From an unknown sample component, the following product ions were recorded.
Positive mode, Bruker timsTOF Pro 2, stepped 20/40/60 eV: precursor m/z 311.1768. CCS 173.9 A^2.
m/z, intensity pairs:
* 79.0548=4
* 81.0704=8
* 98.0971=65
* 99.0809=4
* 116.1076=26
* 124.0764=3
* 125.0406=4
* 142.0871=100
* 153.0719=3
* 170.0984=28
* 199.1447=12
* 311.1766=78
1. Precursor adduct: [M+H]+
2. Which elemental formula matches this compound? C16H23FN2O3
3. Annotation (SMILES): Fc1ccc(OCC(C)NC(=O)N2CCC(C)C(O)C2)cc1
